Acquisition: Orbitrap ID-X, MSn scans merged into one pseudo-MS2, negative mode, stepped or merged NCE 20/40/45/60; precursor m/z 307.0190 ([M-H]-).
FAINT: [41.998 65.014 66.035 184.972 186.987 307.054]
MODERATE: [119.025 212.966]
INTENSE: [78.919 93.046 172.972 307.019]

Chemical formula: C12H13BrN4O. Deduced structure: Cc1nn(CC(=O)Nc2cccnc2)c(C)c1Br.
